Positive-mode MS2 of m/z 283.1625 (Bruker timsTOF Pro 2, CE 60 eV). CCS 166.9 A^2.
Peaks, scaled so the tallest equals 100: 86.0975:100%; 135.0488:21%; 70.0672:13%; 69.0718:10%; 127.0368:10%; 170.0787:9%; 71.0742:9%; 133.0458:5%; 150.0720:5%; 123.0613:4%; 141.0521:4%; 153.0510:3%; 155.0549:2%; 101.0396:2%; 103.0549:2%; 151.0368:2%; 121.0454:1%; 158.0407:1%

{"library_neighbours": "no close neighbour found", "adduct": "[M+H]+", "formula": "C15H20F2N2O", "fragments": "170.0787 C9H10F2N+, 153.0510 C9H7F2+, 141.0521 C8H7F2+, 127.0368 C7H5F2+, 86.0975 C5H12N+, 71.0742 C4H9N+, 70.0672 C4H8N+, 69.0718 C5H9+", "smiles": "c1(F)ccc(F)c2c1CN(C(=O)C(N)C(C)(C)C)CC2", "name": "(2S)-2-amino-1-(5,8-difluoro-1,2,3,4-tetrahydroisoquinolin-2-yl)-3,3-dimethylbutan-1-one"}
